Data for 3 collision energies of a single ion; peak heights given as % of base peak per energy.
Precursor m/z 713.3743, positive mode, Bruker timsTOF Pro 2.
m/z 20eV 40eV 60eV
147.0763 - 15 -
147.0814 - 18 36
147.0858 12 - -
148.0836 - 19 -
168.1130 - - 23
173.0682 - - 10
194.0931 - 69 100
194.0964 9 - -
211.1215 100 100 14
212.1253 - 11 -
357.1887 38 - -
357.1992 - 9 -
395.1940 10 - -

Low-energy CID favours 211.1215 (C14H15N2+), whereas high-energy CID favours 194.0931 (C9H12N3O2+).
{"adduct": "[2M+H]+", "fragments": "211.1215 C14H15N2+, 194.0931 C9H12N3O2+, 168.1130 C8H14N3O+, 147.0814 C10H11O+", "formula": "C19H24N4O3", "name": "N-(4-methoxy-2,3-dihydro-1H-inden-1-yl)-4-(3-methyl-1,2,4-oxadiazol-5-yl)piperidine-1-carboxamide", "smiles": "COc1cccc2c1CCC2NC(=O)N1CCC(c2nc(C)no2)CC1"}
